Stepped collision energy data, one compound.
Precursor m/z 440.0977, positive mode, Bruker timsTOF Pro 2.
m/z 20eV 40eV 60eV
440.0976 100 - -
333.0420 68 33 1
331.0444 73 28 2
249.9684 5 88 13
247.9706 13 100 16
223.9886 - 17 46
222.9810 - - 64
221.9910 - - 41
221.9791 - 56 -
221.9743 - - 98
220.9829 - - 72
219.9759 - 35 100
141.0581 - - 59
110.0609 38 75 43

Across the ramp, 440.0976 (C22H23BrN3O2+) is the base peak at the low end and 219.9759 (C10H7BrN+) at the high end.
Ion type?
[M+H]+
Predicted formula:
C22H22BrN3O2
Please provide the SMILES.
Cc1ccc(OC2CCN(C(=O)c3cc(C)nc4ccc(Br)cc34)CC2)nc1
